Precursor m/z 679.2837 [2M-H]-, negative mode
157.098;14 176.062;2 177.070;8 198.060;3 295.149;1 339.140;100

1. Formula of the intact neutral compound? C16H24N2O4S
2. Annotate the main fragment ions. 177.070 C6H13N2O2S-; 157.098 C7H13N2O2-
3. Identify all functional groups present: carboxylic acid; tertiary amine; sulfonamide; benzene ring; piperidine
4. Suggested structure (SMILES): Cc1cccc(C)c1CS(=O)(=O)NC1CCN(CC(=O)O)CC1
5. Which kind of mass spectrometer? Bruker timsTOF Pro 2
6. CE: 20/40/60 eV combined
7. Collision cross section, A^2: 253.1
